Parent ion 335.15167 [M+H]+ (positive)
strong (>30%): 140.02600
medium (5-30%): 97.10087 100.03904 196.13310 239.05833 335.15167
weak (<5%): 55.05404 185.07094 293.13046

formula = C18H23ClN2O2
fragments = 239.05833 C11H12ClN2O2+, 196.13310 C11H18NO2+, 140.02600 C7H7ClN+
smiles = C1C(C(=O)NC2CCC(C)CC2)CC(=O)N1c1ccc(Cl)cc1
name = 1-(4-chlorophenyl)-N-(4-methylcyclohexyl)-5-oxopyrrolidine-3-carboxamide
instrument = Orbitrap ID-X
collision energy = NCE 30%
